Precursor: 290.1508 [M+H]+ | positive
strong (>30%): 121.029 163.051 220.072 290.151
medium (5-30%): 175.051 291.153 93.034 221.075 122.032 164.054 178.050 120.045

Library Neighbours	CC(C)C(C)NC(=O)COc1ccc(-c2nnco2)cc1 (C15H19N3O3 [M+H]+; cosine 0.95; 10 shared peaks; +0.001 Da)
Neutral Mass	289.1426
Formula	C15H19N3O3
Smiles	CCC(CC)NC(=O)COc1ccc(-c2nnco2)cc1
Instrument	Bruker timsTOF Pro 2
Collision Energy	stepped 20/40/60 eV
Ccs	176.2
